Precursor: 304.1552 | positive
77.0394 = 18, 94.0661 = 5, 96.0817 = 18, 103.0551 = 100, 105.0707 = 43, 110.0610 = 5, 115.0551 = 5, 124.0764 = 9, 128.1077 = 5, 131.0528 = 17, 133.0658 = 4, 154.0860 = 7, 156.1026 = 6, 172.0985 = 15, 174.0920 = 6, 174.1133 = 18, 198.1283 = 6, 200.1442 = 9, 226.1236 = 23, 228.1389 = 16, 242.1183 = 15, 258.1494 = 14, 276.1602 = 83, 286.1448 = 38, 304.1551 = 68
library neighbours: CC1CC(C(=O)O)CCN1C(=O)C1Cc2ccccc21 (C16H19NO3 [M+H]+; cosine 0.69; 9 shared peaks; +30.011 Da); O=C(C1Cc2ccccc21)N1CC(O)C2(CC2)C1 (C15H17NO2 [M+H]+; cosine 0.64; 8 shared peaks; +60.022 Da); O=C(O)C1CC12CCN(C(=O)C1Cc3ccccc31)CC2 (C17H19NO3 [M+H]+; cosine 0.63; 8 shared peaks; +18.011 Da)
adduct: [M+H]+
candidate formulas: C9H23ClFN5O3 (+1.9 ppm), C17H21NO4 (+2.9 ppm), C12H22ClN5O2 (+5.7 ppm), C17H22ClN3 (-7.6 ppm); 23 CHNOPSFCl formulas within 10 ppm
formula: C17H21NO4
diagnostic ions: 77.0394 = phenyl
smiles: c1cccc2c1C(C(=O)N1CCCC(COC)(C(=O)O)C1)C2
instrument: Bruker timsTOF Pro 2
collision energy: stepped 20/40/60 eV
ccs: 168.3
